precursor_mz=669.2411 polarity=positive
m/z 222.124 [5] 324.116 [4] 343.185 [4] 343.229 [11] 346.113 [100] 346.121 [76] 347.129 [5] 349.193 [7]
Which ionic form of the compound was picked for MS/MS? [2M+Na]+
Formula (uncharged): C18H17N3O3
Calc. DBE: 12
Identify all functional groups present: amide, benzene ring
Output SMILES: CCOc1ccc(NC(=O)Cc2n[nH]c(=O)c3ccccc23)cc1
Which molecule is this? N-(4-ethoxyphenyl)-2-(4-oxo-3,4-dihydrophthalazin-1-yl)acetamide
Instrument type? Bruker timsTOF Pro 2
Energy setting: 20 eV
Collision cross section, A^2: 255.1
